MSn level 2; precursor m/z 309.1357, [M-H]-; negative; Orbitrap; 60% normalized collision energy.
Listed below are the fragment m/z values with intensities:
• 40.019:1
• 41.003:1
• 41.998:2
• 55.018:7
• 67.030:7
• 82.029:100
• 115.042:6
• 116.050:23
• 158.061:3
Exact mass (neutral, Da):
310.1430
Which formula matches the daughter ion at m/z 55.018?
C3H3O-
Which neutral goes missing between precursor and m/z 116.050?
C9H11N3O2
Chemical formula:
C17H18N4O2
Which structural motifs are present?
amide; benzene ring; imidazole
Give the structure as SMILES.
Cc1onc(-c2ccccc2)c1C(=O)NCCCn1ccnc1
